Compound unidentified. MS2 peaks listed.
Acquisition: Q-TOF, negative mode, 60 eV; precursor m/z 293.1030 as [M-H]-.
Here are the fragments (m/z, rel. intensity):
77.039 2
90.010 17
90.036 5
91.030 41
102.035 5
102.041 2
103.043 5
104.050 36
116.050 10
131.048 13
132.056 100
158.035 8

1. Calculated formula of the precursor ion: C16H13N4O2-
2. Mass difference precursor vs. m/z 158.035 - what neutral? C8H9NO
3. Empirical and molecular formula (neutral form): C16H14N4O2
4. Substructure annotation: amide; benzene ring; pyrazole
5. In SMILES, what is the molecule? O=C(CNC(=O)c1ccccc1)Nc1cccc2[nH]ncc12
